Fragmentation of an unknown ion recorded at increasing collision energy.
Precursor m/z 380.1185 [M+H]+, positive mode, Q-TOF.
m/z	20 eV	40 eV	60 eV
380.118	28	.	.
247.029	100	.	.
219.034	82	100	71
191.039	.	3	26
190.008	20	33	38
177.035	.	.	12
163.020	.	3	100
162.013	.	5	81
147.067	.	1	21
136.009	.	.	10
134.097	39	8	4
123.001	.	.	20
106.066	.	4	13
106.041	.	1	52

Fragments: 219.034 C9H7N4OS+, 191.039 C8H7N4S+, 190.008 C8H4N3OS+, 162.013 C7H4N3S+, 134.097 C9H12N+, 123.001 C5H3N2S+, 106.066 C7H8N+
Formula: C19H17N5O2S
Smiles: C(=O)(NCC(=O)N1CCCc2ccccc21)c1cnc(-c2ncccn2)s1
